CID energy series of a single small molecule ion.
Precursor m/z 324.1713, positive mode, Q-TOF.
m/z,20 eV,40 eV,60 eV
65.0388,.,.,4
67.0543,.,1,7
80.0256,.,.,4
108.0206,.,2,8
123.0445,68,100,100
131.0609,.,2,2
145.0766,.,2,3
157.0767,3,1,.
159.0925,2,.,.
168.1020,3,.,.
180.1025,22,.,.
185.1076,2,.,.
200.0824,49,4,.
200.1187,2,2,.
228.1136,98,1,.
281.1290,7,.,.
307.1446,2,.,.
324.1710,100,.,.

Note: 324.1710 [C19H22N3O2+] is the top peak at low CE, replaced by 123.0445 [C7H7O2+] once the energy is high.
1. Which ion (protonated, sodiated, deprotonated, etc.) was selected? [M+H]+
2. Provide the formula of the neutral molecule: C19H21N3O2
3. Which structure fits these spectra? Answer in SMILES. CCc1ccc(C(=O)N2CCCN(c3ccccc3C#N)CC2)o1
